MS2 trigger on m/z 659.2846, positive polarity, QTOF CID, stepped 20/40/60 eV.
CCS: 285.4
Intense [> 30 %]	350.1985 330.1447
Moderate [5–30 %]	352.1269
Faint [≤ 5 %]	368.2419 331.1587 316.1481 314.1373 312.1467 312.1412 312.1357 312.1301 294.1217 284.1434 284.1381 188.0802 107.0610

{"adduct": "[2M+H]+", "formula": "C17H19N3O4", "precursor_ion": "C34H39N6O8+", "smiles": "OCc1cc(C)c(C(=O)NC2CCCN(c3cccnc3)C2=O)o1"}
